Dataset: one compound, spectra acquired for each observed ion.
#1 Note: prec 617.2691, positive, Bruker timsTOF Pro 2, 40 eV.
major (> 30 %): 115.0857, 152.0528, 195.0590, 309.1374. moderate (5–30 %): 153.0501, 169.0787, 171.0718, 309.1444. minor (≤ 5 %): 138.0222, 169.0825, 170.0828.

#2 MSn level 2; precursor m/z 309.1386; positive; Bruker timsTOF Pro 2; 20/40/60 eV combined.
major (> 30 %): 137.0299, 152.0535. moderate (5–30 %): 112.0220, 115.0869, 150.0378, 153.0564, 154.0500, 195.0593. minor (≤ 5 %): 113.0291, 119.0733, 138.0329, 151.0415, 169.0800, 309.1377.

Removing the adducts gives 308.1309 from 617.2691 as [2M+H]+, 308.1313 from 309.1386 as [M+H]+.
1. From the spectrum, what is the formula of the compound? C14H20N4O2S
2. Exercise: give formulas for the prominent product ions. from the [M+H]+ precursor, 195.0593 C9H11N2OS+; 152.0535 C8H10NS+; 150.0378 C8H8NS+; 137.0299 C7H7NS+; 115.0869 C5H11N2O+
3. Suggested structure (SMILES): Cc1csc(C(NC(=O)NC2CCN(C)C2=O)C2CC2)n1
